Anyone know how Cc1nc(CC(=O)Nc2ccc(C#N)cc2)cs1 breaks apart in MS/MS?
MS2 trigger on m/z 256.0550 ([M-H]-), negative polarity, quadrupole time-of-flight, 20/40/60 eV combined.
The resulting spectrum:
ABUNDANT (>30%): 256.055 117.046
LESS ABUNDANT (5-30%): 143.026 112.023 70.996
LOW ABUNDANCE (<5%): 138.003
Ion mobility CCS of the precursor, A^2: 172.8
